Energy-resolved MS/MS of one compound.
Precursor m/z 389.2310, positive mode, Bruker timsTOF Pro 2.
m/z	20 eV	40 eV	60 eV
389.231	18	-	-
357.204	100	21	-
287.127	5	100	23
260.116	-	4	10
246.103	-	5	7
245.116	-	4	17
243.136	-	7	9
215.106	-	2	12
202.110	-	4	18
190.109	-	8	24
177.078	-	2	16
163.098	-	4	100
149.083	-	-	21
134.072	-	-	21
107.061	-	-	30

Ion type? [M+H]+. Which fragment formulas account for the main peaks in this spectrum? 357.204 C18H25N6O2+; 287.127 C13H15N6O2+; 245.116 C11H13N6O+; 177.078 C8H9N4O+. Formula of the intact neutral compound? C19H28N6O3. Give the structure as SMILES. COCCn1c(=O)c2c(nc(-n3nc(C)cc3C)n2CCC(C)C)n(C)c1=O.
